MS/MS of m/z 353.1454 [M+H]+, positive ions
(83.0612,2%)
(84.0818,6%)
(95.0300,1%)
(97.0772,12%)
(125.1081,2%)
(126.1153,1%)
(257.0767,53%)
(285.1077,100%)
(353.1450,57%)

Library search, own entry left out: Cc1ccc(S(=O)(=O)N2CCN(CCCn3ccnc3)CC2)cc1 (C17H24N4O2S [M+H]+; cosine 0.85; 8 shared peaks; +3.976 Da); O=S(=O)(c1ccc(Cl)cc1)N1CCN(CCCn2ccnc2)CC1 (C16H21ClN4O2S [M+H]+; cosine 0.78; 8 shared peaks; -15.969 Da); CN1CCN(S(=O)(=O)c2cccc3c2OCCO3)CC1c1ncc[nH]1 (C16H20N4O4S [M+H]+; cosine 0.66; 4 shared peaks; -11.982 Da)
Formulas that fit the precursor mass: C13H22F2N4O3S (+0.2 ppm), C16H21FN4O2S (+3.4 ppm), C20H26Cl2O (+5.8 ppm), C14H29N2O2PS2 (-7.6 ppm); 74 CHNOPSFCl formulas within 10 ppm
What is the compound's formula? C16H21FN4O2S
Proposed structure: O=S(=O)(c1ccc(F)cc1)N1CCN(CCCn2ccnc2)CC1
Instrument: Bruker timsTOF Pro 2
Energy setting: 20/40/60 eV combined
Collision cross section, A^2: 171.8
